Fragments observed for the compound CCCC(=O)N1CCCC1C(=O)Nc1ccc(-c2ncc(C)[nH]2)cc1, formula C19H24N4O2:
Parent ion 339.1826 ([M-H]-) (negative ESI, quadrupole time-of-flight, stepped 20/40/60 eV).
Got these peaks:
HIGH [above 30% of base peak] at m/z 172.0882 [C10H10N3-],269.1413 [C15H17N4O-].
MID [5-30%] at m/z 157.0648 [C11H9O-],339.1833 [C19H23N4O2-].
LOW [below 5%] at m/z 171.0797.
CCS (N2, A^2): 194.0
